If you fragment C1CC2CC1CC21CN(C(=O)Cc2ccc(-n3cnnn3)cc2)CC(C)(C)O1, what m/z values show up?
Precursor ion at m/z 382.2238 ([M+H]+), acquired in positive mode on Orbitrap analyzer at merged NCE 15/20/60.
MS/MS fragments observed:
m/z (Th)	382.2237	354.2173	336.2072	230.1293	196.1697	178.1592	150.1273	131.0600	124.1120	107.0854	105.0696	104.0491	95.0488	91.0538	84.0804	81.0695	79.0539	72.0806	67.0539	55.0540
intensity	0.07	0.40	0.11	0.03	0.45	0.88	0.08	0.77	0.03	0.36	0.03	0.03	0.06	0.07	0.05	0.03	1.00	0.10	0.05	0.06
ann	C21H28N5O2+	-	-	-	C12H22NO+	C12H20N+	C10H16N+	-	C8H14N+	C8H11+	C8H9+	C7H6N+	C6H7O+	C7H7+	C5H10N+	C6H9+	C6H7+	C4H10N+	C5H7+	C4H7+
